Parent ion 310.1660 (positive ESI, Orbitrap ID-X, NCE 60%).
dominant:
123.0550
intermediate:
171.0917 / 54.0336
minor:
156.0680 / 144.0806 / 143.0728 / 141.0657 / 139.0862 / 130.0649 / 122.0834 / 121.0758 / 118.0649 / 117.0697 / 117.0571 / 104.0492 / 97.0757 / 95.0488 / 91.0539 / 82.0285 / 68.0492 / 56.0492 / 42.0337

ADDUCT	[M+H]+
CANDIDATE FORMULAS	C17H19N5O (-0.8 ppm), C12H19F4N5 (+3.4 ppm), C14H25F2NO2S (+4.3 ppm); 11 CHNOPSFCl formulas within 5 ppm
FORMULA	C17H19N5O
SMILES	Cc1cc(C(=O)NCCc2ccn(-c3ccccc3)n2)n(C)n1
